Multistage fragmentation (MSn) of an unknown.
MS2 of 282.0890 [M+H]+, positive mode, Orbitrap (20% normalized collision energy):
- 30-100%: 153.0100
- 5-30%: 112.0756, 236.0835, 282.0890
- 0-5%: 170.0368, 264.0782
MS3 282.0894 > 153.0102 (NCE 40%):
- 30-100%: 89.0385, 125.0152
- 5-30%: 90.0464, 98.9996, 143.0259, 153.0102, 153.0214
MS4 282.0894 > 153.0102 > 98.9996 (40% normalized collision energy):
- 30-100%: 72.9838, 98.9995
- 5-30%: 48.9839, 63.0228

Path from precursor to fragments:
C14H17ClNO3+ -(C6H11NO2)-> C8H6ClO+ -(C3H2O)-> C5H4Cl+
Which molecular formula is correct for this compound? C14H16ClNO3. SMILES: c1(Cl)cc(C(=O)NC2CCC(C(=O)O)C2)ccc1C.
